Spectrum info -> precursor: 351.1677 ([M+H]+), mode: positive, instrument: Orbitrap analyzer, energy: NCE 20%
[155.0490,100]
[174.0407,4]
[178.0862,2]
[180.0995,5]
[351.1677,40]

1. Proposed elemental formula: C19H21F3N2O
2. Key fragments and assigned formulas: 180.0995 C8H13F3N+; 174.0407 C7H5F3N2+; 155.0490 C11H7O+
3. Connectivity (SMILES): O=C(NCC1CCN(CC(F)(F)F)CC1)c1cccc2ccccc12
4. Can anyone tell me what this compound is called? N-{[1-(2,2,2-trifluoroethyl)piperidin-4-yl]methyl}naphthalene-1-carboxamide
